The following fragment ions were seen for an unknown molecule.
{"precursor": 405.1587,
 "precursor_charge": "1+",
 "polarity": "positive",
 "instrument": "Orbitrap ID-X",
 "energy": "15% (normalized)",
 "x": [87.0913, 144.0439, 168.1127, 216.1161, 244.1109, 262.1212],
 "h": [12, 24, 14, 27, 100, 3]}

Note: [M+H]+ assumed; M = 405.1587 - 1.0073 = 404.1514 Da.
78 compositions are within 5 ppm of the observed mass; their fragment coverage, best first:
C19H24N4O4S -1.0 ppm, 100%
C14H25ClN8O2S +1.1 ppm, 100%
C13H25N8O3PS +1.6 ppm, 100%
C16H22F2N4O6 +1.7 ppm, 100%
C12H24N10O2S2 -2.7 ppm, 100%
Coverage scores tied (C19H24N4O4S, C16H22F2N4O6); formula set to C19H24N4O4S (-1.0 ppm, RDBE 10).
With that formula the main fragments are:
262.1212 C10H20N3O3S+, loss of C9H5NO
244.1109 C10H18N3O2S+, loss of C9H7NO2
216.1161 C9H18N3OS+, loss of C10H7NO3
168.1127 C8H14N3O+, loss of C11H11NO3S
87.0913 C4H11N2+, loss of C15H14N2O4S
Solution: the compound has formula C19H24N4O4S and SMILES O=C(c1c[nH]c2ccccc12)N1CCN(C(=O)NC(CCSC)C(=O)O)CC1.
This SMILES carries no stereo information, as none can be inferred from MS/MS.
